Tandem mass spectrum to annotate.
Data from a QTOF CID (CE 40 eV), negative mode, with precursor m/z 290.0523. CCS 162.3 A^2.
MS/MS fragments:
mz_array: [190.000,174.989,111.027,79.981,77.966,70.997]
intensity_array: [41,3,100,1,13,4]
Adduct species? [M-H]-
Provide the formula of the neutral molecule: C11H17NO4S2
Canonical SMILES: Cc1cc(C)c(S(=O)(=O)NC(C(=O)O)C(C)C)s1
